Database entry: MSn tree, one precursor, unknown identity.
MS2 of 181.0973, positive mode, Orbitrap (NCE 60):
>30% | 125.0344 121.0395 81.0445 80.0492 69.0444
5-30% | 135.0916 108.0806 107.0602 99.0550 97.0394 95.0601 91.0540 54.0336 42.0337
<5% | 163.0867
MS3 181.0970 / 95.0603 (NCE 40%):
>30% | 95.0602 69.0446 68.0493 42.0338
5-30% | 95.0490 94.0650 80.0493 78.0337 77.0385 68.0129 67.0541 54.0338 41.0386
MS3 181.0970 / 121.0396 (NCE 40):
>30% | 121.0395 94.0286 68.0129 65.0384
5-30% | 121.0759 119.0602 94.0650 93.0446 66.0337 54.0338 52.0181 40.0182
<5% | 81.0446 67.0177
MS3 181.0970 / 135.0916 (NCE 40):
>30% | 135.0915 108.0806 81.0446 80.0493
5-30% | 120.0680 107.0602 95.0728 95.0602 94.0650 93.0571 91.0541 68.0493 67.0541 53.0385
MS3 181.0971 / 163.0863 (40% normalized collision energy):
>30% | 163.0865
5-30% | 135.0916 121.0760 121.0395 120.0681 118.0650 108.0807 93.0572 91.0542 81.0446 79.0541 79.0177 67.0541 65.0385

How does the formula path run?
C9H13N2O2+, minus C4H6O2 gives C5H7N2+
C9H13N2O2+, minus C3H8O gives C6H5N2O+
C9H13N2O2+, minus CH2O2 gives C8H11N2+
C9H13N2O2+, minus H2O gives C9H11N2O+
1. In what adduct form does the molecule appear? [M+H]+
2. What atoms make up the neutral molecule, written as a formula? C9H12N2O2
3. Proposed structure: CC1CCn2ncc(C(=O)O)c2C1
